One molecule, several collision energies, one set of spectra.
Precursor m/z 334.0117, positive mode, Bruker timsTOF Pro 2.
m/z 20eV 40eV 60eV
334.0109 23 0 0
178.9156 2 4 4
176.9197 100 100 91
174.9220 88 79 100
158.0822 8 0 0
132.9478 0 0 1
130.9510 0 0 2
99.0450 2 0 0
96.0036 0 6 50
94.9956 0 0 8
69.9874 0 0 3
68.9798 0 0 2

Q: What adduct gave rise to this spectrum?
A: [M+H]+
Q: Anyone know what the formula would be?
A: C12H16BrNO3S
Q: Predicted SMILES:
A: COC(=O)CC1CN(Cc2sccc2Br)CCO1
Q: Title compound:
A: methyl 2-{4-[(3-bromothiophen-2-yl)methyl]morpholin-2-yl}acetate
